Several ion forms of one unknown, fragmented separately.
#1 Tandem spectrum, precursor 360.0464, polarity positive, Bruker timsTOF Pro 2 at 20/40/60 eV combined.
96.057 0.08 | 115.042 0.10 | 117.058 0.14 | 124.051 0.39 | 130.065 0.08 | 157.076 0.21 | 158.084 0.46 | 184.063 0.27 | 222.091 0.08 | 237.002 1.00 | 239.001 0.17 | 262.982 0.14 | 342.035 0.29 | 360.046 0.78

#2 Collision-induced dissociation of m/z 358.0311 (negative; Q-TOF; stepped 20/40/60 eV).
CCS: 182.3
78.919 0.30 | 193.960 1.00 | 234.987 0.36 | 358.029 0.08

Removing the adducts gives 359.0391 from 360.0464 as [M+H]+, 359.0384 from 358.0311 as [M-H]-.
Formula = C15H14BrN5O
Fragments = from the [M-H]- precursor, 234.987 C10H8BrN2-; 78.919 Br-
Smiles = Cc1cc(C(=O)Nc2ccn(C)n2)nn1-c1ccc(Br)cc1
